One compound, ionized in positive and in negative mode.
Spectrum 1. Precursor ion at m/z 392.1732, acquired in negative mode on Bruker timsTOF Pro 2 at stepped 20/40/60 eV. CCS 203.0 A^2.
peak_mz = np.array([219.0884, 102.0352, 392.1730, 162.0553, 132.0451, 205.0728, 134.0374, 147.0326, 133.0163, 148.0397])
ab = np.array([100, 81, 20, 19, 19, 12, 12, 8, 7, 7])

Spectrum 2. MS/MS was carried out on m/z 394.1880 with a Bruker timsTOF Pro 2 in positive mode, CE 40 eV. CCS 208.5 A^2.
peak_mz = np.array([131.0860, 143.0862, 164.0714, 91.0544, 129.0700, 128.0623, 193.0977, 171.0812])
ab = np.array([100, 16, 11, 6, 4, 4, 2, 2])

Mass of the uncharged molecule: 393.1805 from 392.1732 as [M-H]-, 393.1807 from 394.1880 as [M+H]+.
formula	C21H23N5O3
fragments	from the [M+H]+ precursor, 131.0860 C10H11+, 129.0700 C10H9+, 128.0623 C10H8+, 91.0544 C7H7+
smiles	COc1ccc(-c2nnn(CC(=O)NC3CCCc4ccccc43)n2)cc1OC
name	2-[5-(3,4-dimethoxyphenyl)-2H-1,2,3,4-tetrazol-2-yl]-N-(1,2,3,4-tetrahydronaphthalen-1-yl)acetamide
